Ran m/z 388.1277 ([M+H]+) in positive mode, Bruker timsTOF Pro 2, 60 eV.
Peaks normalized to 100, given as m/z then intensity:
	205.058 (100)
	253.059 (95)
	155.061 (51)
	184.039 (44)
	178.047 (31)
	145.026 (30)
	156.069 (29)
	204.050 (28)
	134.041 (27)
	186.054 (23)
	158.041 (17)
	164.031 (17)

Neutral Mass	387.1195
Precursor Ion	C20H17F3N3O2+
Fragments	253.059 C12H8F3N2O+, 155.061 C10H7N2+, 145.026 C7H4F3+
Formula	C20H16F3N3O2
Rdbe	13
Groups	amide, benzene ring, trifluoromethyl
Name	N,6-dimethyl-4-oxo-N-phenyl-1-[2-(trifluoromethyl)phenyl]-1,4-dihydropyridazine-3-carboxamide
Smiles	Cc1cc(=O)c(C(=O)N(C)c2ccccc2)nn1-c1ccccc1C(F)(F)F
